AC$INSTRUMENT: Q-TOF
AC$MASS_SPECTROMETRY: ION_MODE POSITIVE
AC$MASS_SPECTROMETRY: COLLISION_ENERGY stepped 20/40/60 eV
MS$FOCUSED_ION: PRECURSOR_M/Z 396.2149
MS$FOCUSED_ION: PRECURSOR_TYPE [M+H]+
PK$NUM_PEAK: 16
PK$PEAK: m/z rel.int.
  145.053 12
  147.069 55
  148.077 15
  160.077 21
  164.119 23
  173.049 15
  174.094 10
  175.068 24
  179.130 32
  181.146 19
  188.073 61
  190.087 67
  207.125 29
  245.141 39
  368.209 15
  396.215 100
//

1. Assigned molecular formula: C20H25N7O2
2. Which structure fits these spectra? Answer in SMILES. CCc1nc(C2CCN(C(=O)c3nnn(-c4ccc(OC)cc4)c3C)CC2)n[nH]1
